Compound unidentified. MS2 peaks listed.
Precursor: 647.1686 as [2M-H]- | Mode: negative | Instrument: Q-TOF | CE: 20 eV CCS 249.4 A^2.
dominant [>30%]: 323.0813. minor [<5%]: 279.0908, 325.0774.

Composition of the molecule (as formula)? C15H17ClN2O4. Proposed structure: C(=O)(CN1CCCCCC1=O)Nc1cc(Cl)cc(C(=O)O)c1.
